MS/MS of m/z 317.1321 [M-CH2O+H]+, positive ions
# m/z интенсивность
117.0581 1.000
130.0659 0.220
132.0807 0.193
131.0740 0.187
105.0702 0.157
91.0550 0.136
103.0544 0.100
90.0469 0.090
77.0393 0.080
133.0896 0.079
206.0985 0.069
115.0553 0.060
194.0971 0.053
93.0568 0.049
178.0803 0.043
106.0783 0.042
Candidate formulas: C18H22N2O3S (+0.8 ppm), C14H25ClF2O5 (-1.4 ppm), C20H20F2O3 (-7.7 ppm), C14H18N8OS (+8.6 ppm); 77 CHNOPSFCl formulas within 10 ppm. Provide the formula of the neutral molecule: C18H22N2O3S. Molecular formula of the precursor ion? C17H21N2O2S+. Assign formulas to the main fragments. 132.0807 C9H10N+; 130.0659 C9H8N+; 117.0581 C8H7N+. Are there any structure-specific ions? 77.0393 = phenyl. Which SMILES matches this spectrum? COc1ccc(C)cc1S(=O)(=O)N1CCC(c2ccncc2)CC1. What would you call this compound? 4-[1-(2-methoxy-5-methylbenzenesulfonyl)piperidin-4-yl]pyridine. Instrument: Bruker timsTOF Pro 2. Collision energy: 60 eV. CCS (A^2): 165.8.
